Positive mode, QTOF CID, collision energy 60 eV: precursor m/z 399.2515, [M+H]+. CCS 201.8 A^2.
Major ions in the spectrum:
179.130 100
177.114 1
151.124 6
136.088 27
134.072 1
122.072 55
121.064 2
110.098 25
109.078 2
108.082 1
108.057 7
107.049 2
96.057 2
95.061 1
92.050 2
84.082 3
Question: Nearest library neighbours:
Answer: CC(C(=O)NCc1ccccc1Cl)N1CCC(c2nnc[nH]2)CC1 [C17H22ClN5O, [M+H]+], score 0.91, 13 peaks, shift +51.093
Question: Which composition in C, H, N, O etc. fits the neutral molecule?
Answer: C21H30N6O2
Question: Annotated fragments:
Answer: 179.130 C9H15N4+; 151.124 C9H15N2+; 136.088 C7H10N3+; 122.072 C6H8N3+; 110.098 C7H12N+; 108.057 C5H6N3+
Question: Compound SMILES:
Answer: CCc1ccccc1NC(=O)CN(C)C(=O)C(C)N1CCC(c2nnc[nH]2)CC1
Question: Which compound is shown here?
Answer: N-{[(2-ethylphenyl)carbamoyl]methyl}-N-methyl-2-[4-(4H-1,2,4-triazol-3-yl)piperidin-1-yl]propanamide
